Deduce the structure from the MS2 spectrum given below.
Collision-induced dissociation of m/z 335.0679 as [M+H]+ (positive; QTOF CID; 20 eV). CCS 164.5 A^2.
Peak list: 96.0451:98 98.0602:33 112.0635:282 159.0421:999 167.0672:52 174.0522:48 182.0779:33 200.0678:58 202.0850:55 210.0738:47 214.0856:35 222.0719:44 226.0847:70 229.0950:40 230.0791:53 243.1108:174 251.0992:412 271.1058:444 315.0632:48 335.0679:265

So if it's [M+H]+, the molecule itself is 335.0679 - 1.0073 = 334.0606 Da.
Got 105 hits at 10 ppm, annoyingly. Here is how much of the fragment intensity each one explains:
C8H17ClFN4O5P -0.9 ppm, 64%
C13H13F3N2O3S +2.2 ppm, 92%
C11H10N8O3S +2.9 ppm, 71%
C8H9ClF2N10O -3.3 ppm, 57%
Given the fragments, C13H13F3N2O3S is the most plausible formula (+2.2 ppm; RDBE 7).
Consistent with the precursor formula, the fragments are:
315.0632 C13H13F2N2O3S+, loss of hydrogen fluoride (FH)
159.0421 C8H6F3+, loss of C5H8N2O3S
112.0635 C5H8N2O+, loss of C8H6F3O2S
98.0602 C5H8NO+, loss of C8H6F3NO2S
Cleaved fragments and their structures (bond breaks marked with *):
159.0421 *Cc1cccc(C(F)(F)F)c1
112.0635 *Nc1onc(C)c1C
98.0602 *c1onc(C)c1C
Solution: N-(3,4-dimethyl-1,2-oxazol-5-yl)-1-[3-(trifluoromethyl)phenyl]methanesulfonamide (C13H13F3N2O3S), SMILES Cc1noc(NS(=O)(=O)Cc2cccc(C(F)(F)F)c2)c1C.
